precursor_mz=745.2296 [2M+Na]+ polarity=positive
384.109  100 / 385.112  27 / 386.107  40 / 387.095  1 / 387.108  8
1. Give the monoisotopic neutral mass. 361.1193
2. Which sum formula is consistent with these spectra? C18H20ClN3O3
3. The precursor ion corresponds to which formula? C36H40Cl2N6NaO6+
4. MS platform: Bruker timsTOF Pro 2
5. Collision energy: 60 eV
6. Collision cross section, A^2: 273.4
